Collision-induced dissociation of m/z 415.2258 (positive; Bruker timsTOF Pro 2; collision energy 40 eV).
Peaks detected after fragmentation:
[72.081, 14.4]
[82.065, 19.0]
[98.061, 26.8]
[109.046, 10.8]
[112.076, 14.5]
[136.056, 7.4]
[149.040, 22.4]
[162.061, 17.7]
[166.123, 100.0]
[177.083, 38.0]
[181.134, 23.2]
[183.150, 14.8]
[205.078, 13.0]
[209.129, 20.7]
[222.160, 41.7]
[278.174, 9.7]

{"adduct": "[M+H]+", "formula": "C21H27FN6O2", "smiles": "Cc1nnnn1C(Cc1ccc(F)cc1)C(=O)N1CCC(C(=O)N2CCCC2)CC1"}
